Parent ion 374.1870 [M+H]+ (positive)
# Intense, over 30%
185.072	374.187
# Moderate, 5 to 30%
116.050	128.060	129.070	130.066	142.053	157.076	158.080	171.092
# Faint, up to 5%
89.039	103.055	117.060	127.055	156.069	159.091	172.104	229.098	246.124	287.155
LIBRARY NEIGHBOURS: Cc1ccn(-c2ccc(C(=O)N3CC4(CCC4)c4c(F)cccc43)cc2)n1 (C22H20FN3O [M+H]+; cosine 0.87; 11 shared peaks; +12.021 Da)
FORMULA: C23H23N3O2
FRAGMENTS: 185.072 C11H9N2O+, 157.076 C10H9N2+, 130.066 C9H8N+, 129.070 C10H9+, 116.050 C8H6N+
SMILES: Cn1cc(-c2ccc(C(=O)N3CCOC4(CCc5ccccc54)C3)cc2)cn1
NAME: 4'-[4-(1-methyl-1H-pyrazol-4-yl)benzoyl]-2,3-dihydrospiro[indene-1,2'-morpholine]
INSTRUMENT: Bruker timsTOF Pro 2
COLLISION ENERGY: 20/40/60 eV combined
CCS: 196.0
